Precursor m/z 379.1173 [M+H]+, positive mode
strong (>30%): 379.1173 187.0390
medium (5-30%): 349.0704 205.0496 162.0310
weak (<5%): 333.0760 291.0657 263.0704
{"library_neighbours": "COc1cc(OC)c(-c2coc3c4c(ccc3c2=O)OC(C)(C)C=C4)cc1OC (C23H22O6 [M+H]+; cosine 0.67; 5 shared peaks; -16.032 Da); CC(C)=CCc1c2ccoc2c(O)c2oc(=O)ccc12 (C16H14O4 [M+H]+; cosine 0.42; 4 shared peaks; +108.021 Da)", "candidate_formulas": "C20H20F2O3S (-0.3 ppm), C22H18O6 (-0.8 ppm), C15H21ClF2N4OS (+2.0 ppm); 70 CHNOPSFCl formulas within 5 ppm", "formula": "C22H18O6", "fragments": "349.0704 C20H13O6+; 187.0390 C11H7O3+; 162.0310 C9H6O3+", "class": "Phenylpropanoids and polyketides / Isoflavonoids", "np_class": "Shikimates and Phenylpropanoids; Isoflavonoids", "smiles": "COc1cc2c(cc1-c1coc3c4c(ccc3c1=O)OC(C)(C)C=C4)OCO2", "name": "Jamaicin", "reported_from": "Piscidia piscipula, Millettia ferruginea, Millettia usaramensis and 4 more", "instrument": "Orbitrap ID-X", "collision_energy": "stepped or merged NCE 20/60"}
